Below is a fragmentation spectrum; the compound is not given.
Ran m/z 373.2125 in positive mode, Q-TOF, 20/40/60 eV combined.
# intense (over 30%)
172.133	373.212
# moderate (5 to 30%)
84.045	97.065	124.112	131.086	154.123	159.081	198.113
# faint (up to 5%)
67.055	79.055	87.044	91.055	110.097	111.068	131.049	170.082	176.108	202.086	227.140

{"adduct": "[M+H]+", "neutral_mass": "372.2049", "formula": "C21H28N2O4", "rdbe": "9", "smiles": "Cc1oc2ccccc2c1CCNC(=O)N1CC(C)OC2(CCOCC2)C1"}
